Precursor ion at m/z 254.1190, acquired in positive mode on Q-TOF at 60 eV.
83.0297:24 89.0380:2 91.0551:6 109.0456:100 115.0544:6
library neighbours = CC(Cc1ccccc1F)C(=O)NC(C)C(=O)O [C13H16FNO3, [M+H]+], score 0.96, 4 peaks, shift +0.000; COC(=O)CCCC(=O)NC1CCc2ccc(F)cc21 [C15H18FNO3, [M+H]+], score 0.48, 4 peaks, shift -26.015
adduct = [M+H]+
candidate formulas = C13H16FNO3 (+1.2 ppm), C10H21Cl2N3 (+1.9 ppm), C10H17F2NO4 (-3.3 ppm), C8H20ClN5S (-4.2 ppm), C7H17FN5O2P (+5.3 ppm); 15 CHNOPSFCl formulas within 10 ppm
formula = C13H16FNO3
diagnostic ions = 109.0456 = fluorobenzyl
smiles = CC(NC(=O)C(C)(C)c1ccccc1F)C(=O)O
name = (2S)-2-[2-(2-fluorophenyl)-2-methylpropanamido]propanoic acid
